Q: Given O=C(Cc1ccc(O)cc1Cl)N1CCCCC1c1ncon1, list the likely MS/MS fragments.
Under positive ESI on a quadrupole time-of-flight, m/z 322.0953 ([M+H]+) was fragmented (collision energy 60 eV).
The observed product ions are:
| m/z | Abund | label |
| --- | --- | --- |
| 77.0389 | 0.26 | C6H5+ |
| 82.0658 | 0.03 | C5H8N+ |
| 84.0810 | 0.93 | C5H10N+ |
| 113.0150 | 0.04 | C6H6Cl+ |
| 141.0106 | 1.00 | C7H6ClO+ |
